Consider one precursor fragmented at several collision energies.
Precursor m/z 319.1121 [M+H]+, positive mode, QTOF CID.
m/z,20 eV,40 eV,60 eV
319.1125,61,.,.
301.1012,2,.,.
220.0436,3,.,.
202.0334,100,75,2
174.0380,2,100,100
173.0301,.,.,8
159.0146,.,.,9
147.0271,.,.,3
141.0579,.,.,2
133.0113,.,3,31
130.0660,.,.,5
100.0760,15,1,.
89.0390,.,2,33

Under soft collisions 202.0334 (C11H8NOS+) leads; under hard collisions 174.0380 (C10H8NS+) leads.
1. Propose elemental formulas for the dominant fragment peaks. 202.0334 C11H8NOS+, 174.0380 C10H8NS+, 100.0760 C5H10NO+, 89.0390 C7H5+
2. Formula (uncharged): C16H18N2O3S
3. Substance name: (3R,5S)-5-(hydroxymethyl)-1-[3-(2-methyl-1,3-thiazol-4-yl)benzoyl]pyrrolidin-3-ol
4. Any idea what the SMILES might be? Cc1nc(-c2cccc(C(=O)N3CC(O)CC3CO)c2)cs1
